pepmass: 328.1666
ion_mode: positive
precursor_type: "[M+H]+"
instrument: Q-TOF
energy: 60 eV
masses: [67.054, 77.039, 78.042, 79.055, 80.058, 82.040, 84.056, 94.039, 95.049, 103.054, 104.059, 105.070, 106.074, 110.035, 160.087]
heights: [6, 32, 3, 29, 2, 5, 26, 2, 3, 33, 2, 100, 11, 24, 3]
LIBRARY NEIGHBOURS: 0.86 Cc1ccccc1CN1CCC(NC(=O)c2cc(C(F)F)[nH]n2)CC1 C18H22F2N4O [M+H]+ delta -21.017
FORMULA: C18H21N3O3
FRAGMENTS: 105.070 C8H9+; 103.054 C8H7+; 77.039 C6H5+
DIAGNOSTIC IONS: 77.039 = phenyl
RDBE: 10
SMILES: CC(c1ccccc1)n1ccc(NC(=O)C2(C(=O)O)CCCC2)n1
NAME: 1-{[1-(1-phenylethyl)-1H-pyrazol-3-yl]carbamoyl}cyclopentane-1-carboxylic acid
